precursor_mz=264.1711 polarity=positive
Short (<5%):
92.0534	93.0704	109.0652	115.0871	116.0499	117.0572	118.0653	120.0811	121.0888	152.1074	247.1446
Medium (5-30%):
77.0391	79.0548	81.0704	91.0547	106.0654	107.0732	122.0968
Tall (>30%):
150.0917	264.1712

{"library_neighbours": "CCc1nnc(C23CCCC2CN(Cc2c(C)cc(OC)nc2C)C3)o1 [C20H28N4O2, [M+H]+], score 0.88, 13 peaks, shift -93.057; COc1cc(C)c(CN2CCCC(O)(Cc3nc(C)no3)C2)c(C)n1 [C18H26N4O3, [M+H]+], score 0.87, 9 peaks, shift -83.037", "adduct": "[M+H]+", "formula": "C14H21N3O2", "smiles": "COc1nc(CN2CCC(C(N)=O)C2)c(C)cc1C", "instrument": "Bruker timsTOF Pro 2", "collision_energy": "stepped 20/40/60 eV", "ccs": "161.9"}
